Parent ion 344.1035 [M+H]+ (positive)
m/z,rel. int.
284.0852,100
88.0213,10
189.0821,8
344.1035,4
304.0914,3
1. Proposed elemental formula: C15H16F3N3OS
2. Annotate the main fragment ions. 304.0914 C15H15FN3OS+; 284.0852 C15H14N3OS+; 189.0821 C11H10FN2+; 88.0213 C3H6NS+
3. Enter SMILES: O=C(NCCc1c(C(F)(F)F)[nH]c2ccccc12)C1CSCN1
4. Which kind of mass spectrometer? Orbitrap ID-X
5. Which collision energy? NCE 15%
